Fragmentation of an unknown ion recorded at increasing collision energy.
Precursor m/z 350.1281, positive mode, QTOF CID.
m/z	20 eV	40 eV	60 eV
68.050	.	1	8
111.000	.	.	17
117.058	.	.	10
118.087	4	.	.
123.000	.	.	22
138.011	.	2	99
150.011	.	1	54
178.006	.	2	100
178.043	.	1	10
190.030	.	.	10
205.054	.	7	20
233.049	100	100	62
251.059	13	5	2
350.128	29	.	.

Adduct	[M+H]+
Fragments	233.049 C12H10ClN2O+; 205.054 C11H10ClN2+; 111.000 C6H4Cl+
Formula	C17H20ClN3O3
Smiles	n1c(-c2ccc(Cl)cc2)[nH]c(CC)c1C(=O)N(C)C1COCC1O
